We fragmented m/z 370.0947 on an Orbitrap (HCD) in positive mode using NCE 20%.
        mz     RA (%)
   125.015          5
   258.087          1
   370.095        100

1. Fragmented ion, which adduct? [M+H]+
2. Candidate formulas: C7H16ClF4N9S (+0.1 ppm), C19H16ClN3O3 (-1.6 ppm), C12H16ClN9OS (-3.5 ppm), C9H17Cl2F4N7 (+4.2 ppm), C20H19NO2S2 (+4.6 ppm); 61 CHNOPSFCl formulas within 5 ppm
3. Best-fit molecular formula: C19H16ClN3O3
4. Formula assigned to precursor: C19H17ClN3O3+
5. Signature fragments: 125.015 = chlorobenzyl
6. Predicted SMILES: O=c1c(NCc2ccccc2Cl)nccn1-c1ccc2c(c1)OCCO2
